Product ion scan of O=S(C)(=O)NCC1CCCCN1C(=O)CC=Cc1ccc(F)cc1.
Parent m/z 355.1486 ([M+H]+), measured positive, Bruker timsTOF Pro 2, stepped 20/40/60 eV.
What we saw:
    peak 98.097 17
    peak 109.045 11
    peak 115.055 27
    peak 133.045 13
    peak 135.061 78
    peak 193.101 100
    peak 260.145 8
    peak 355.149 81
Ion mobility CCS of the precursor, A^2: 180.7
